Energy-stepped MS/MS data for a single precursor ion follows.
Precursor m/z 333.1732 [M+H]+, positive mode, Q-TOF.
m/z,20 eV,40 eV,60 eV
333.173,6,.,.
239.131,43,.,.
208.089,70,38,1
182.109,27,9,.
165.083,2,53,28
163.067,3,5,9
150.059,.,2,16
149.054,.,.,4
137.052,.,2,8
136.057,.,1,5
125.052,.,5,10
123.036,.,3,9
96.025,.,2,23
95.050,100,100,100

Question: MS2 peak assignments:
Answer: 239.131 C11H16FN4O+, 208.089 C10H11FN3O+, 182.109 C9H13FN3+, 165.083 C9H10FN2+, 150.059 C8H7FN2+, 125.052 C6H6FN2+, 96.025 C5H3FN+
Question: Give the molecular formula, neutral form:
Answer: C17H21FN4O2
Question: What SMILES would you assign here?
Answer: Cc1ccc(CN(C)C(=O)NC2CCN(c3ncccc3F)C2)o1
